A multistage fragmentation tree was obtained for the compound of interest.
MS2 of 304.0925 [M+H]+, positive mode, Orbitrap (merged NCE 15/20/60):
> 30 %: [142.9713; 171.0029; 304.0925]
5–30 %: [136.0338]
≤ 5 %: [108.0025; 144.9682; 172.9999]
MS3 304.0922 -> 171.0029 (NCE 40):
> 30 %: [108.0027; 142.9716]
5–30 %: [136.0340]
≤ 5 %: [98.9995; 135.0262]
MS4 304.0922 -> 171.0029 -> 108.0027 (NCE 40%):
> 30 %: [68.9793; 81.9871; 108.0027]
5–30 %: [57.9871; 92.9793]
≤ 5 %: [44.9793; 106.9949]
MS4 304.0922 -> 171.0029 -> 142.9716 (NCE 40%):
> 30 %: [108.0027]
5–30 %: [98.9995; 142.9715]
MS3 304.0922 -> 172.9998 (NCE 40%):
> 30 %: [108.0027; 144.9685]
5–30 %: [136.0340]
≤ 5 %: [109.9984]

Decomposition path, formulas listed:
C17H19ClNS+ -(C9H11N)-> C8H8ClS+ -(C2H4Cl)-> C6H4S+
C17H19ClNS+ -(C9H11N)-> C8H8ClS+ -(C2H4)-> C6H4ClS+
Formula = C17H18ClNS
Smiles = Clc1ccc(SCCN2CCc3ccccc3C2)cc1
